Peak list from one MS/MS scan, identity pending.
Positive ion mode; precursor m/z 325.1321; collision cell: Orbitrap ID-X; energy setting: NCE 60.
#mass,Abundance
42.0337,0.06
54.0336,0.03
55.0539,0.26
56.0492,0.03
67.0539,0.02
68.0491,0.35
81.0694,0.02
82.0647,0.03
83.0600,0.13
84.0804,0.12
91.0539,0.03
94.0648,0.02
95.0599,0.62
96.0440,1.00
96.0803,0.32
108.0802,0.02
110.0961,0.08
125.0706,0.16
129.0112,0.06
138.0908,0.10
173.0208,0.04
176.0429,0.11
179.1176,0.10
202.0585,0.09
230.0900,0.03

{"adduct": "[M+H]+", "neutral_mass": "324.1256", "precursor_ion": "C14H21N4O3S+", "fragments": "96.0803 C6H10N+; 96.0440 C5H6NO+; 95.0599 C5H7N2+; 68.0491 C4H6N+; 55.0539 C4H7+", "diagnostic_ions": "84.0804 = tetrahydropyridinium (piperidine type)", "formula": "C14H20N4O3S", "rdbe": "7", "groups": "tertiary amine, piperidine, imidazole", "smiles": "Cc1cc(CN2CCC(S(=O)(=O)c3nccn3C)CC2)on1"}
